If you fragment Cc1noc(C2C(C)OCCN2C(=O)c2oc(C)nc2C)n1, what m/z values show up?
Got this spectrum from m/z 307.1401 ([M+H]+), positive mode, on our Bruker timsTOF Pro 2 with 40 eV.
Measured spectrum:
[223.1079,27];[167.0452,33];[124.0396,638];[100.0758,65];[98.0605,160];[96.0448,999];[84.0448,29];[83.0245,94];[68.0501,162]
Ion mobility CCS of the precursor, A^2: 170.3
